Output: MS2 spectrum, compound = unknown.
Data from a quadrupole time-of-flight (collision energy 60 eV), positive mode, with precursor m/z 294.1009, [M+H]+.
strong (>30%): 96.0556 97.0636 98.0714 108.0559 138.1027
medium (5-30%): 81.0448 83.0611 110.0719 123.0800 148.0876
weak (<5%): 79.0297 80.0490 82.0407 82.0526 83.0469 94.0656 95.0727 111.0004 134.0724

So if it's [M+H]+, the molecule itself is 294.1009 - 1.0073 = 293.0936 Da.
Taking C14H16ClN3O2 from the 39 candidates at 10 ppm (+1.8 ppm error, RDBE 8).
Diagnostic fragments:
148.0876 C8H10N3+, loss of C6H7ClO2
138.1027 C7H12N3+, loss of C7H5ClO2
108.0559 C5H6N3+, loss of C9H11ClO2
98.0714 C4H8N3+, loss of C10H9ClO2
96.0556 C4H6N3+, loss of C10H11ClO2
83.0611 C4H7N2+, loss of C10H10ClNO2
82.0526 C4H6N2+, loss of C10H11ClNO2
81.0448 C4H5N2+, loss of C10H12ClNO2
79.0297 C4H3N2+, loss of C10H14ClNO2
For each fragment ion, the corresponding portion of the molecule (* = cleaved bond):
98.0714 *Nc1ccn(C)n1
96.0556 *Nc1ccn(C)n1
83.0611 *c1ccn(C)n1
82.0526 *c1ccn(C)n1
Result: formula C14H16ClN3O2, SMILES Cn1ccc(NC(=O)C(C)(C)Oc2ccc(Cl)cc2)n1
